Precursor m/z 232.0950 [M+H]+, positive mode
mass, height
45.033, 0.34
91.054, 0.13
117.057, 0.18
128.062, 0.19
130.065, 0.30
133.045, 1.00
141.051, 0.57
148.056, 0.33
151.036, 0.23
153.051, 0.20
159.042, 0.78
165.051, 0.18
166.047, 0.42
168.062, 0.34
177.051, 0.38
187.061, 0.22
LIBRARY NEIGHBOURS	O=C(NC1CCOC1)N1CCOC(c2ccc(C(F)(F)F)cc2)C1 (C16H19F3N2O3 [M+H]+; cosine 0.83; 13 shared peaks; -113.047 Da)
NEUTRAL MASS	231.0871
CANDIDATE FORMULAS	C6H10FN7O2 (-1.2 ppm), C11H12F3NO (+2.7 ppm), C7H14N5O2P (-3.4 ppm), C9H9N7O (+3.7 ppm); 6 CHNOPSFCl formulas within 5 ppm
FORMULA	C11H12F3NO
GROUPS	secondary amine, benzene ring, morpholine, trifluoromethyl
SMILES	FC(F)(F)c1cccc(C2CNCCO2)c1
NAME	Flumexadol
INSTRUMENT	Orbitrap ID-X
COLLISION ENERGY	NCE 60
